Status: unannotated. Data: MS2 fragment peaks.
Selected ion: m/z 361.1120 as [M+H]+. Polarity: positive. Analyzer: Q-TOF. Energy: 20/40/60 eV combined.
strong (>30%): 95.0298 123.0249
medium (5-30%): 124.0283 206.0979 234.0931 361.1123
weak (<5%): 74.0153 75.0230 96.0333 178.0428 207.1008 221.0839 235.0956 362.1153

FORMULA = C19H18ClFN2O2
SMILES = O=C(Nc1ccc(Cl)cc1)C1CCN(C(=O)c2ccc(F)cc2)CC1
